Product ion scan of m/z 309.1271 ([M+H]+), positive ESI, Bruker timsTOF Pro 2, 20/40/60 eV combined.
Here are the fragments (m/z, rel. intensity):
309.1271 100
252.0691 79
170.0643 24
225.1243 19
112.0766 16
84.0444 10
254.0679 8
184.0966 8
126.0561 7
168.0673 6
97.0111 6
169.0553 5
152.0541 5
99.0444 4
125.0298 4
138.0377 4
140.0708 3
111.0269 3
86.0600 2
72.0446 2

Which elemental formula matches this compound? C15H20N2O3S
Structure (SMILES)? CCN1CC(C(=O)N2CCOC(c3cccs3)C2)CC1=O
